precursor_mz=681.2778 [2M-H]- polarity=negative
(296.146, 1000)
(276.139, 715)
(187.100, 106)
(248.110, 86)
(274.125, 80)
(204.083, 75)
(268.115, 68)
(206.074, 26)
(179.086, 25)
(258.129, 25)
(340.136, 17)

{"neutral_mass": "341.1427", "formula": "C20H20FNO3", "precursor_ion": "C40H39F2N2O6-", "smiles": "O=C(O)Cc1cccc(C(=O)N(Cc2ccccc2F)C2CCC2)c1", "name": "2-(3-{cyclobutyl[(2-fluorophenyl)methyl]carbamoyl}phenyl)acetic acid", "instrument": "Bruker timsTOF Pro 2", "collision_energy": "40 eV", "ccs": "252.4"}
